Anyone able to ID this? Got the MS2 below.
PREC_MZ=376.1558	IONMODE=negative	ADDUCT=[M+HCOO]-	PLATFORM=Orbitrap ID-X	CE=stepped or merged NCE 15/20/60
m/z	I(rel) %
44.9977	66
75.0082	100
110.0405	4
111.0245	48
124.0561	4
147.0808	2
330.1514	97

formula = C19H22FNO3
smiles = CC(O)(CCc1ccccc1)CNC(=O)COc1ccc(F)cc1
